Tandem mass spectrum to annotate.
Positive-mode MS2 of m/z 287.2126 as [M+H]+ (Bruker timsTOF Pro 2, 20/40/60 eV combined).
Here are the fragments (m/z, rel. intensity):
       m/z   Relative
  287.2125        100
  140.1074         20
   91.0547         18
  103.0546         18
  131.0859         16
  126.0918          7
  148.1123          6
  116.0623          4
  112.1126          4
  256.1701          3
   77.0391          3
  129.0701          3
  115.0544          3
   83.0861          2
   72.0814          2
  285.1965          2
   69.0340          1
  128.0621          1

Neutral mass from [M+H]+: 287.2126 - 1.0073 = 286.2053 Da.
8 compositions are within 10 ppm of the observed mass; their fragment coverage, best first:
C18H26N2O +2.8 ppm, 100%
C11H23FN8 +8.2 ppm, 36%
C15H27FN2O2 -1.2 ppm, 31%
C15H30N2OS -8.9 ppm, 31%
Fragments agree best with C18H26N2O, which has 7 rings plus double bonds and a +2.8 ppm error.
Main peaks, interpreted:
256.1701 C17H22NO+, loss of methylamine (CH5N)
148.1123 C10H14N+, loss of C8H13NO
140.1074 C8H14NO+, loss of C10H13N
131.0859 C10H11+, loss of C8H16N2O
126.0918 C7H12NO+, loss of C11H15N
116.0623 C9H8+, loss of C9H19N2O
112.1126 C7H14N+, loss of C11H13NO
103.0546 C8H7+, loss of C10H20N2O
91.0547 C7H7+, loss of C11H20N2O
Everything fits CCC1C(C(=O)NCC2(c3ccccc3)CC2)CCN1C, a C18H26N2O molecule.
Stereochemistry: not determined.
